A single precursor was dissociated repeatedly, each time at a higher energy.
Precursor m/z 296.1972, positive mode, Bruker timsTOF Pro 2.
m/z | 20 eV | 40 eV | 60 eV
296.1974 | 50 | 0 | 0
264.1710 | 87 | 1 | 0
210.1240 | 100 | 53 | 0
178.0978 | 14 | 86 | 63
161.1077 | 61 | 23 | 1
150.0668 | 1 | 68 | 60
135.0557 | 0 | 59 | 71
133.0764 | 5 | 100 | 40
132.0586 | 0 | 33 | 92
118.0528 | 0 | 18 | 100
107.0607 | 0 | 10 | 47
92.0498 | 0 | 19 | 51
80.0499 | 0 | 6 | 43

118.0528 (C7H6N2+) becomes the base peak at high energy, while 210.1240 (C10H16N3O2+) holds that role at low energy.
- Anyone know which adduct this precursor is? [M+H]+
- Top-ranked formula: C15H25N3O3
- SMILES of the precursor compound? CCN(CC(OC)OC)C(=O)c1c(C2CCC2)cnn1C
